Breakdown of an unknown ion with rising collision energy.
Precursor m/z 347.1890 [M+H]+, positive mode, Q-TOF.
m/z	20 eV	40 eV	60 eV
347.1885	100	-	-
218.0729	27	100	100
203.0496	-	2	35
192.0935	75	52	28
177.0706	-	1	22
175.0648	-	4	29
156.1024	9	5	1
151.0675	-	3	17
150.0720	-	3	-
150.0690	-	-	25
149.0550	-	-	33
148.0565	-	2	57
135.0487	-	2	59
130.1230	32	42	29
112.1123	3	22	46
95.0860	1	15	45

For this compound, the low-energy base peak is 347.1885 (C18H24FN4O2+) and the high-energy base peak is 218.0729 (C11H9FN3O+).
1. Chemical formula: C18H23FN4O2
2. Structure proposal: Cn1nc(NC(=O)N2CC(C)(C)CC2CO)cc1-c1ccc(F)cc1
3. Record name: (2S)-N-[5-(4-fluorophenyl)-1-methyl-1H-pyrazol-3-yl]-2-(hydroxymethyl)-4,4-dimethylpyrrolidine-1-carboxamide
